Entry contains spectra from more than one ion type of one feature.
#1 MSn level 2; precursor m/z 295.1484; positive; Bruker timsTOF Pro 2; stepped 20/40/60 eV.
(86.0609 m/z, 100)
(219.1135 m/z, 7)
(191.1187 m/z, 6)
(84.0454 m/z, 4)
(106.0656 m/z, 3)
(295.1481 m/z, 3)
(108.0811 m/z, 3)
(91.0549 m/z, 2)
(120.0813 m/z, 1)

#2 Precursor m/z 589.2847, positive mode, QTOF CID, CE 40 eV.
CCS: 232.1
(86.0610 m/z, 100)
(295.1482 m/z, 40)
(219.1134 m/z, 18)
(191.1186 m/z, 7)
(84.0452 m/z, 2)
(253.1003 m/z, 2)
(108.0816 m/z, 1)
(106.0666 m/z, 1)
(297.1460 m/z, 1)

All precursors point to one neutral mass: 294.1411 from 295.1484 as [M+H]+; 294.1387 from 589.2847 as [2M+H]+.
{"formula": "C15H22N2O2S", "fragments": "from the [2M+H]+ precursor, 219.1134 C12H15N2O2+, 191.1186 C11H15N2O+, 86.0610 C4H8NO+", "smiles": "c1cc(CSC(C)C)cc(NC(=O)C2COCCN2)c1"}
